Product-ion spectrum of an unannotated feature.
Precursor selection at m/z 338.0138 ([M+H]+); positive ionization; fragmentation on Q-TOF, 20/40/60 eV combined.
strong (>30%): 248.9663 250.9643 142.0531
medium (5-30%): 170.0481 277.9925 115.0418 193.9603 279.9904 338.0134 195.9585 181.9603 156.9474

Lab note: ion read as [M+H]+, so M = 338.0138 - 1.0073 = 337.0065 Da.
The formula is C13H12BrN3O3 (+1.0 ppm, RDBE 9).
Major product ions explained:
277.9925 C11H9BrN3O+, loss of C2H4O2
248.9663 C10H6BrN2O+, loss of C3H7NO2
170.0481 C10H6N2O+, loss of C3H7BrNO2
142.0531 C9H6N2+, loss of C4H7BrNO3
Suggested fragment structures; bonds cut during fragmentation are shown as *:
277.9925 *CNC(=O)c1cn(-c2ccc(Br)cc2)cn1
248.9663 *C(=O)c1cn(-c2ccc(Br)cc2)cn1
170.0481 *C(=O)c1cn(-c2ccc(*)cc2)cn1
142.0531 *c1ccc(-n2cnc(*)c2)cc1
Structure: COC(=O)CNC(=O)c1cn(-c2ccc(Br)cc2)cn1 (C13H12BrN3O3).
